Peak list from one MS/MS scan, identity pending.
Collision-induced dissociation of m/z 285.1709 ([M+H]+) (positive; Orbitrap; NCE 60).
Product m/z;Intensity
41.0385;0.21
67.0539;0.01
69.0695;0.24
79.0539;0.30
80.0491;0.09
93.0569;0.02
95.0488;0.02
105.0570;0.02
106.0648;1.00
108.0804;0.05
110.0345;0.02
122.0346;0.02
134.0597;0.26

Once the [M+H]+ adduct is accounted for, M = 285.1709 - 1.0073 = 284.1636 Da.
Candidates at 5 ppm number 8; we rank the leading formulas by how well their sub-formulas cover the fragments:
C16H20N4O -0.3 ppm, 100%
C13H21FN4O2 -4.3 ppm, 100%
C15H24O5 +4.4 ppm, 35%
Coverage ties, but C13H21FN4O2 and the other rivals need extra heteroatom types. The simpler C16H20N4O is right (-0.3 ppm; RDBE 9).
Assign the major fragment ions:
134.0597 C8H8NO+, loss of C8H13N3
108.0804 C7H10N+, loss of C9H11N3O
106.0648 C7H8N+, loss of C9H13N3O
80.0491 C5H6N+, loss of C11H15N3O
69.0695 C5H9+, loss of C11H12N4O
41.0385 C3H5+, loss of C13H16N4O
Match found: C16H20N4O / CC(C1CC1)n1cc(NC(=O)c2cc[nH]c2C2CC2)cn1
